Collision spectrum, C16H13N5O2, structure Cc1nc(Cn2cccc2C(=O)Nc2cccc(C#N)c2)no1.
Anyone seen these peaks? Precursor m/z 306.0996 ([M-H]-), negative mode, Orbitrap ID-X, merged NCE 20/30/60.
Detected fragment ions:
306.099 | 0.931 / 222.067 | 0.402 / 210.067 | 0.232 / 195.056 | 0.044 / 192.056 | 0.033 / 172.051 | 0.024 / 167.061 | 0.050 / 135.020 | 1.000 / 121.040 | 0.145 / 117.045 | 0.602 / 109.040 | 0.083 / 91.030 | 0.026 / 66.034 | 0.375 / 41.998 | 0.906
